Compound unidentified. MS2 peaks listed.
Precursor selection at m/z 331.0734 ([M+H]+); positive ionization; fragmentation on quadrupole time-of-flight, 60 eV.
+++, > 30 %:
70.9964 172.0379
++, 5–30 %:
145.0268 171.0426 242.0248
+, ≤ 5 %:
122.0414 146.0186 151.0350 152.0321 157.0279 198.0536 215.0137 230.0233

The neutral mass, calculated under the [M+H]+ assumption, is 331.0734 - 1.0073 = 330.0661 Da.
Mass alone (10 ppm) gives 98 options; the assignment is C14H13F3N2O2S, error +3.5 ppm, RDBE 8.
Consistent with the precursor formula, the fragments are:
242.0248 C11H7F3NS+, loss of C3H7NO2
145.0268 C7H4F3+, loss of C7H10N2O2S
For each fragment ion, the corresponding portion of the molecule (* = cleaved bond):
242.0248 *Cc1csc(-c2ccc(C(F)(F)F)cc2)n1
145.0268 *c1ccc(C(F)(F)F)cc1
Record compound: 2-methoxy-N-({2-[4-(trifluoromethyl)phenyl]-1,3-thiazol-4-yl}methyl)acetamide [C14H13F3N2O2S] C(=O)(COC)NCc1csc(-c2ccc(C(F)(F)F)cc2)n1
